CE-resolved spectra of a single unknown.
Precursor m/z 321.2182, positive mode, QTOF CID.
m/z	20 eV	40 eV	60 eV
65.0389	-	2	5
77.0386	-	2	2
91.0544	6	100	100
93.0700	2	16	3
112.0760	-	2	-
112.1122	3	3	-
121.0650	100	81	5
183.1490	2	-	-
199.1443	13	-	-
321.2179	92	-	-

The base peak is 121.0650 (C8H9O+) when the collision energy is low and 91.0544 (C7H7+) when it is high.
- Which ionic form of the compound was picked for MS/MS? [M+H]+
- Interpreted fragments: 199.1443 C10H19N2O2+, 121.0650 C8H9O+, 93.0700 C7H9+, 91.0544 C7H7+
- Candidate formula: C18H28N2O3
- In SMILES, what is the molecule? COc1ccccc1CN(CCO)C1CCCN(C(C)C)C1=O
